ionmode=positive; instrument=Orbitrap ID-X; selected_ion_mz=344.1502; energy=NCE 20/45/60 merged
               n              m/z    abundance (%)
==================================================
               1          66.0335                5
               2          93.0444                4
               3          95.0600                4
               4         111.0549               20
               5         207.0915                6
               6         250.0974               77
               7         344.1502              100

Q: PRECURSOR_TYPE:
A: [M+H]+
Q: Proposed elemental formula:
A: C20H17N5O
Q: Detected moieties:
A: amide; benzene ring; pyridine; imidazole
Q: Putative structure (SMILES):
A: N(C(=O)c1cncc(C)n1)c1cccc(-c2cn3cccc(C)c3n2)c1
